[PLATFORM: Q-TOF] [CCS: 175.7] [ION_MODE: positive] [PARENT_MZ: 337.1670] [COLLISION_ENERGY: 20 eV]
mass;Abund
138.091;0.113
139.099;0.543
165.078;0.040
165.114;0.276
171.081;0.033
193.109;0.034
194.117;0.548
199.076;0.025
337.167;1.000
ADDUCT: [M+H]+
NEUTRAL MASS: 336.1586
PRECURSOR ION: C19H21N4O2+
FRAGMENTS: 193.109 C9H13N4O+, 171.081 C12H11O+, 165.114 C8H13N4+, 165.078 C7H9N4O+, 139.099 C6H11N4+
FORMULA: C19H20N4O2
RDBE: 12
GROUPS: amide; benzene ring
NAME: 2-(naphthalen-1-yloxy)-N-{5H,6H,7H,8H-[1,2,4]triazolo[4,3-a]pyridin-3-yl}propanamide
SMILES: CC(Oc1cccc2ccccc12)C(=O)Nc1nnc2n1CCCC2
